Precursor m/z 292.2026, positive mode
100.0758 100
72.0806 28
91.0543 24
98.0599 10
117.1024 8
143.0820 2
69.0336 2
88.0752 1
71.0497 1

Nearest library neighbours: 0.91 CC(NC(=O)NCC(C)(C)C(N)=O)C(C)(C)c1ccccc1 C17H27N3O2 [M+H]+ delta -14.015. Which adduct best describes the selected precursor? [M+H]+. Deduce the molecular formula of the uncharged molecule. C16H25N3O2. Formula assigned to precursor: C16H26N3O2+. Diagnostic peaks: 91.0543 = benzyl/tropylium. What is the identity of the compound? 2,2-dimethyl-3-{[(4-phenylbutan-2-yl)carbamoyl]amino}propanamide. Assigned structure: C(C)(CCc1ccccc1)NC(=O)NCC(C)(C)C(N)=O. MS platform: Bruker timsTOF Pro 2. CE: 40 eV. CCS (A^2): 167.6.
